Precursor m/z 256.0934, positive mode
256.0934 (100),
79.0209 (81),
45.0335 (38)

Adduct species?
[M+Na]+
Assigned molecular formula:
C13H15NO3
Note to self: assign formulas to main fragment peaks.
45.0335 C2H5O+
Annotated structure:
O=C(O)c1ccc(CN2CCCCC2=O)cc1
Instrument:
Orbitrap ID-X
CE:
stepped or merged NCE 20/30/60
